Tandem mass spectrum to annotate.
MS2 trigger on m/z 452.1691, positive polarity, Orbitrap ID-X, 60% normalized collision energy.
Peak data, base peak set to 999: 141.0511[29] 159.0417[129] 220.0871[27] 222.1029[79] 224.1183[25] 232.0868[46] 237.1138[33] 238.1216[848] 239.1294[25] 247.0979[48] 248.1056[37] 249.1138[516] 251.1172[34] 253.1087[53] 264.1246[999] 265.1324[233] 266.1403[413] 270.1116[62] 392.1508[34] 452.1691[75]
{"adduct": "[M+H]+", "neutral_mass": "451.1620", "precursor_ion": "C24H21F3N5O+", "fragments": "266.1403 C15H16N5+, 264.1246 C15H14N5+, 249.1138 C15H13N4+, 247.0979 C15H11N4+, 238.1216 C16H16NO+, 232.0868 C15H10N3+, 222.1029 C14H12N3+, 159.0417 C8H6F3+", "formula": "C24H20F3N5O", "rdbe": "16", "class": "Phenylacetylindoles", "groups": "amide, aniline nitrogen, benzene ring, pyrimidine, trifluoromethyl", "smiles": "FC(F)(F)c1cccc(CC(=O)N2CCc3cc(-c4cn(C)c5ncnc(N)c45)ccc32)c1"}
